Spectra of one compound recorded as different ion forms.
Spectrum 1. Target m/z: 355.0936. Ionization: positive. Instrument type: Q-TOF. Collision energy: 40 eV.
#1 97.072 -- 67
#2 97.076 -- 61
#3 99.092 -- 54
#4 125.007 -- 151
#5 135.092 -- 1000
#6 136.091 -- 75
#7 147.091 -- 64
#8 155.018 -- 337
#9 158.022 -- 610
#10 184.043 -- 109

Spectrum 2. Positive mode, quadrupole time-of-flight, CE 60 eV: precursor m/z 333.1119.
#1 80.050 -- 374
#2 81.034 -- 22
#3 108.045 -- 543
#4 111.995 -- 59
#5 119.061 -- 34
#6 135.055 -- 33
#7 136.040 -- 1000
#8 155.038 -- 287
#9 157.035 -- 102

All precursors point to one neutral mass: 332.1044 from 355.0936 as [M+Na]+; 332.1046 from 333.1119 as [M+H]+.
Elemental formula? C16H17ClN4O2. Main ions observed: from the [M+Na]+ precursor, 158.022 C7H5NNaO2+; 147.091 C9H11N2+; 135.092 C8H11N2+; 97.076 C5H9N2+. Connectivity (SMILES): Cc1ccc(C(=O)N2CCN(c3ccc(Cl)cn3)CC2)c(=O)[nH]1.
